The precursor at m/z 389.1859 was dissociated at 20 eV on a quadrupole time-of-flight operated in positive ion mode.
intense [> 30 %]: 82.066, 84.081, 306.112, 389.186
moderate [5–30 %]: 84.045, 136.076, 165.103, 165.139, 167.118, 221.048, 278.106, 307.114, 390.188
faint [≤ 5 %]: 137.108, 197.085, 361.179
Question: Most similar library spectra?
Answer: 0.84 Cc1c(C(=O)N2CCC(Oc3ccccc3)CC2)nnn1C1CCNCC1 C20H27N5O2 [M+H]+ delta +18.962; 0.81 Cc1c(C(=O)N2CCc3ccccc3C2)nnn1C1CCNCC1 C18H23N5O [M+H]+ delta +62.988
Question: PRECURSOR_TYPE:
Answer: [M+H]+
Question: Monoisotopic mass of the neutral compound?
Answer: 388.1778
Question: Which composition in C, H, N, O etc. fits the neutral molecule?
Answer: C19H25ClN6O
Question: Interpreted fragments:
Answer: 306.112 C14H17ClN5O+; 221.048 C11H10ClN2O+; 84.081 C5H10N+; 84.045 C4H6NO+; 82.066 C5H8N+
Question: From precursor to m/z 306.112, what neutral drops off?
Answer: C5H9N
Question: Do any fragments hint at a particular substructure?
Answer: 84.081 = tetrahydropyridinium (piperidine type)
Question: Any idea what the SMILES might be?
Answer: Cc1c(C(=O)N2CCN(c3ccc(Cl)cc3)CC2)nnn1C1CCNCC1
